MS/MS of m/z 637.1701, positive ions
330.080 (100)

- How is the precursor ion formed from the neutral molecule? [2M+Na]+
- Composition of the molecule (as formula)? C12H16ClF2N3O2
- Which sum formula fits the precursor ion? C24H32Cl2F4N6NaO4+
- MS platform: Bruker timsTOF Pro 2
- Collision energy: 40 eV
- CCS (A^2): 237.3
